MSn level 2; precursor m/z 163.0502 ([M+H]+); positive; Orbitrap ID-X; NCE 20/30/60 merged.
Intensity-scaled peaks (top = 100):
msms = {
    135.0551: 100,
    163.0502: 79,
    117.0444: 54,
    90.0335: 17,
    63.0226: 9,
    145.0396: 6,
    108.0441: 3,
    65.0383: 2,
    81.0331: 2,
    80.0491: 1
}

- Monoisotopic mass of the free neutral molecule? 162.0429
- Elemental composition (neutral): C8H6N2O2
- Total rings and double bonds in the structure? 7
- Which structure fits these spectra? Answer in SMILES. O=C(O)c1ccc2cc[nH]c2n1
